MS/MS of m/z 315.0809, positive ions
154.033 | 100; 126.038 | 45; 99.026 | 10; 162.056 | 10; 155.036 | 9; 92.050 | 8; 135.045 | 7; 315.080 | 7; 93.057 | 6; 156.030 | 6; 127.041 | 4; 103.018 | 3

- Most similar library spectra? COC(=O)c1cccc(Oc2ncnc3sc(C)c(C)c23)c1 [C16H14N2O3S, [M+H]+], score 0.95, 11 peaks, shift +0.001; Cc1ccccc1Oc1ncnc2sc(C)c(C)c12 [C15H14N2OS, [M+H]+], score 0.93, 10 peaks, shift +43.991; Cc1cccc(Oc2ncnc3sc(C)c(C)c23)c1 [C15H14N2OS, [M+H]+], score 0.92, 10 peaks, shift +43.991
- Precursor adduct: [M+H]+
- Monoisotopic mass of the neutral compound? 314.0725
- Formulas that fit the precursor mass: C16H12ClFN4 (+0.5 ppm), C16H14N2O3S (+3.5 ppm), C11H15ClN6OS (+6.3 ppm), C13H18N2O3S2 (-7.2 ppm), C9H11FN8O2S (+8.4 ppm); 70 CHNOPSFCl formulas within 10 ppm
- What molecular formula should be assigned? C16H14N2O3S
- Main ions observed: 135.045 C8H7O2+, 103.018 C7H3O+
- Which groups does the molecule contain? ester, methoxy, benzene ring, thiophene, pyrimidine
- Putative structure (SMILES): C(=O)(OC)c1ccc(Oc2ncnc3sc(C)c(C)c23)cc1
- Common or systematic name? methyl 4-({5,6-dimethylthieno[2,3-d]pyrimidin-4-yl}oxy)benzoate
- Instrument: Bruker timsTOF Pro 2
- Which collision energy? 40 eV
- Collision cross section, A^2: 177.1
